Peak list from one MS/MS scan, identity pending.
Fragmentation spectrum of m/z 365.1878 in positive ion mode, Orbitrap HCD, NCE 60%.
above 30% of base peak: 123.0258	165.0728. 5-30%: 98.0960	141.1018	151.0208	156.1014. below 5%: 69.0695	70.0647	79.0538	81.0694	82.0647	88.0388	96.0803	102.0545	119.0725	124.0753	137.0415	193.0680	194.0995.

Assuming [M+H]+, what neutral mass results? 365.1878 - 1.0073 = 364.1805 Da.
Neutral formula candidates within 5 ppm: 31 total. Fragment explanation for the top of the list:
C12H25FN8O2S 0.0 ppm, 100%
C13H29N6O2PS -1.4 ppm, 100%
C15H24N8OS +3.1 ppm, 88%
C19H28N2O3S -4.2 ppm, 100%
Equal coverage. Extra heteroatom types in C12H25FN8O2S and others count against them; C19H28N2O3S stands (-4.2 ppm, RDBE 7).
My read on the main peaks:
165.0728 C10H13S+, loss of C9H16N2O3
156.1014 C8H14NO2+, loss of C11H15NOS
151.0208 C8H7OS+, loss of C11H22N2O2
141.1018 C7H13N2O+, loss of C12H16O2S
123.0258 C7H7S+, loss of C12H22N2O3
98.0960 C6H12N+, loss of C13H17NO3S
81.0694 C6H9+, loss of C13H20N2O3S
79.0538 C6H7+, loss of C13H22N2O3S
Structural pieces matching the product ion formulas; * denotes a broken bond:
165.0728 *Cc1ccc(SC(C)C)cc1
156.1014 *CC1CCN(C(=O)OC)CC1
151.0208 *Sc1ccc(CC(*)=O)cc1
123.0258 *Cc1ccc(S*)cc1
Answer: C19H28N2O3S, COC(=O)N1CCC(CNC(=O)Cc2ccc(SC(C)C)cc2)CC1
